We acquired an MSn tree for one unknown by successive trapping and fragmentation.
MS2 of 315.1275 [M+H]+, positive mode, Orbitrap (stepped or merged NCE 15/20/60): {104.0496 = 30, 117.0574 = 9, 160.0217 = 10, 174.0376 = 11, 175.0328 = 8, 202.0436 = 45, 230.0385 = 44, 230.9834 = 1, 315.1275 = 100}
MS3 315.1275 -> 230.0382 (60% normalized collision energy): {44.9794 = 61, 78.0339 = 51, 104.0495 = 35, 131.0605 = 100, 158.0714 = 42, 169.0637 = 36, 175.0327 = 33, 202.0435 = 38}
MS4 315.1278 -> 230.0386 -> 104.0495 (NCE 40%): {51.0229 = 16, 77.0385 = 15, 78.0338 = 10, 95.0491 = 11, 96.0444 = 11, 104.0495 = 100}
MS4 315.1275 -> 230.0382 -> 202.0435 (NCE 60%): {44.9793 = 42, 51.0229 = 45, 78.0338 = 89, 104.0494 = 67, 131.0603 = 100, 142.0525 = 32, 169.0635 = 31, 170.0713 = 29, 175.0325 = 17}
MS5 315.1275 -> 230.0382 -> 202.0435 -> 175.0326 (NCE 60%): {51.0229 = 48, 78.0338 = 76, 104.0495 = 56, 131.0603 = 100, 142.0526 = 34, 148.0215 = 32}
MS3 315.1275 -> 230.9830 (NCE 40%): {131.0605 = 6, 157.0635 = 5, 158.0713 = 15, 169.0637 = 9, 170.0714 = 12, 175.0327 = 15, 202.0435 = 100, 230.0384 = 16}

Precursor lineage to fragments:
C16H19N4OS+ -(C5H11N)-> C11H8N3OS+ -(CO)-> C10H8N3S+ -(CHN)-> C9H7N2S+
Provide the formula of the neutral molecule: C16H18N4OS. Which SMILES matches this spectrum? C1CCCN(C(=O)CSc2ccc(-c3ccncc3)nn2)C1.
